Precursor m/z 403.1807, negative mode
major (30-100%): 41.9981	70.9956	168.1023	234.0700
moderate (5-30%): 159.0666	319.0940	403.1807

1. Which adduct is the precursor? [M-H]-
2. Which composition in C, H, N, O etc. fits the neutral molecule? C20H28N4O3S
3. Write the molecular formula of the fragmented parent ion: C20H27N4O3S-
4. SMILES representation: Cc1nc(-c2c(C)c(C)nn(C)c2=O)sc1C(=O)NCC(O)C1CCCCC1
5. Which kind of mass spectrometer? Orbitrap ID-X
6. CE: NCE 30
